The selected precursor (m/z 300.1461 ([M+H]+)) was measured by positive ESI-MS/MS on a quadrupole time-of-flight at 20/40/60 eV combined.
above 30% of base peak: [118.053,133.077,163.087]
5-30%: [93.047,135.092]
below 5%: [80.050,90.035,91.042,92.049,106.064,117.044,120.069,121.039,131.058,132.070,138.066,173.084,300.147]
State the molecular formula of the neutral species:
C15H17N5O2
Major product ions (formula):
163.087 C9H11N2O+; 133.077 C8H9N2+; 118.053 C7H6N2+
Which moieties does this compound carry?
amide, pyrimidine
Which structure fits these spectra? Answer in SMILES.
Cc1cnc(C(=O)NC2(c3ncccn3)CCOCC2)cn1
Common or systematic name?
5-methyl-N-[4-(pyrimidin-2-yl)oxan-4-yl]pyrazine-2-carboxamide
